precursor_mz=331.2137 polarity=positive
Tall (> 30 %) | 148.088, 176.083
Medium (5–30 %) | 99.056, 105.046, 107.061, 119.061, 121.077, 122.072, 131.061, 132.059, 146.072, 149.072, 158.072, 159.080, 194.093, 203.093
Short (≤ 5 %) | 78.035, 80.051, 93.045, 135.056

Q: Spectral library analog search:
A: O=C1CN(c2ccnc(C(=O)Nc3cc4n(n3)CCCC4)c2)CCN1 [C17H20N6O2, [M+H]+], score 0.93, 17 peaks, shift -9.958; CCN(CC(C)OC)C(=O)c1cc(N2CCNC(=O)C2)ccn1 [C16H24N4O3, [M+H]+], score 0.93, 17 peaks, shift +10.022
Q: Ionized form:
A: [M+H]+
Q: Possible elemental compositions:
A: C10H28ClFN8O (+1.7 ppm), C18H26N4O2 (+2.6 ppm), C23H26N2 (-9.6 ppm); 20 CHNOPSFCl formulas within 10 ppm
Q: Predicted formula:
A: C18H26N4O2
Q: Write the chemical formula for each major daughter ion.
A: 176.083 C9H10N3O+; 148.088 C8H10N3+; 146.072 C8H8N3+; 119.061 C7H7N2+; 99.056 C4H7N2O+
Q: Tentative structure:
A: CCCC1CCCCN1C(=O)c1cc(N2CCNC(=O)C2)ccn1
Q: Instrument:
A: Bruker timsTOF Pro 2
Q: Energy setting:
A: 60 eV
Q: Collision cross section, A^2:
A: 185.6
